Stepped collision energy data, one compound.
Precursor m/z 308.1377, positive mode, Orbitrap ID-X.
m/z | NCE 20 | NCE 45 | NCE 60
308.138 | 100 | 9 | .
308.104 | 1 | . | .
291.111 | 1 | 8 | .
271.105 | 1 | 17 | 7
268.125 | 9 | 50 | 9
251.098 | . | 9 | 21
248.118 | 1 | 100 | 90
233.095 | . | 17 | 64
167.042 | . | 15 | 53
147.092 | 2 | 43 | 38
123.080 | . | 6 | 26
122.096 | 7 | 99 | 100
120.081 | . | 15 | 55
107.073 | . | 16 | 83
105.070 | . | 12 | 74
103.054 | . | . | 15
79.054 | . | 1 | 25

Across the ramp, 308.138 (C16H17F3N3+) is the base peak at the low end and 122.096 (C8H12N+) at the high end.
Adduct: [M+H]+
Formula: C16H16F3N3
Smiles: N(C(N)=Nc1ccccc1C(F)(F)F)c1cc(C)cc(C)c1
Name: 1A-116
